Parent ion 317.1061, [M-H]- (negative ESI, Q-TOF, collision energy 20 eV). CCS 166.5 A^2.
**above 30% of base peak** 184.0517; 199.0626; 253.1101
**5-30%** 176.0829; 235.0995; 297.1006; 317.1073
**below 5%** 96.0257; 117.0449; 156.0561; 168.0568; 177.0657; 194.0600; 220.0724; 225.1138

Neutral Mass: 318.1128
Formula: C15H15FN4O3
Neutral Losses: FH (hydrogen fluoride) to 297.1006
Smiles: O=C(O)c1cn[nH]c1C1CCCCN1C(=O)c1ccncc1F
